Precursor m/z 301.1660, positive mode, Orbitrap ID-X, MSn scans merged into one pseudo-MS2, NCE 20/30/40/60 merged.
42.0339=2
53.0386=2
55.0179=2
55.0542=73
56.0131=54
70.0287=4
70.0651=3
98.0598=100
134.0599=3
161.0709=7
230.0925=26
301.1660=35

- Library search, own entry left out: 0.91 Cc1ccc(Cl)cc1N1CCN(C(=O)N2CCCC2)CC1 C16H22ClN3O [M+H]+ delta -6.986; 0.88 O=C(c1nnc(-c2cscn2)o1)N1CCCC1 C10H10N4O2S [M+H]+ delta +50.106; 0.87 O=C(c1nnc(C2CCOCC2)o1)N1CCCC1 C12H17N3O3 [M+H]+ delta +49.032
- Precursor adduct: [M+H]+
- Proposed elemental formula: C16H20N4O2
- Precursor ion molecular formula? C16H21N4O2+
- Neutral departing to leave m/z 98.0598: C11H13N3O
- Proposed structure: O=C(N1CCCC1)N1CCN(c2nc3ccccc3o2)CC1
